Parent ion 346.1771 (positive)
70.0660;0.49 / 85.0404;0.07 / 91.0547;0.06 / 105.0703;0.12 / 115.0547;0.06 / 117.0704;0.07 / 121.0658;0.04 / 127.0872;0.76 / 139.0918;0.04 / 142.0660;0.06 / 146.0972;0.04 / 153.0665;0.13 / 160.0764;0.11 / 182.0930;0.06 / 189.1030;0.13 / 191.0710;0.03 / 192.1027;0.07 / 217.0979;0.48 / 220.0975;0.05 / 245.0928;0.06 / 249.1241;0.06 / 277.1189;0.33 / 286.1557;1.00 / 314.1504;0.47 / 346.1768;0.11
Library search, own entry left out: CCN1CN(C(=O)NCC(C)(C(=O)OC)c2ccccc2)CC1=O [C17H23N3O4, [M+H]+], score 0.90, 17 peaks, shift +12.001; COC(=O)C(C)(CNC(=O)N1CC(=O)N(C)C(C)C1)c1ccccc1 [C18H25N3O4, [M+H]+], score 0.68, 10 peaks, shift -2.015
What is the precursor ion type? [M+H]+
Neutral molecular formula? C18H23N3O4
Double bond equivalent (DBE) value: 9
Substructure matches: ester, lactam, methoxy, urea, benzene ring
Report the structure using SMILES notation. COC(=O)C(C)(CNC(=O)N1CC(=O)N(C2CC2)C1)c1ccccc1
MS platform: Bruker timsTOF Pro 2
CE: stepped 20/40/60 eV
CCS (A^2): 184.4
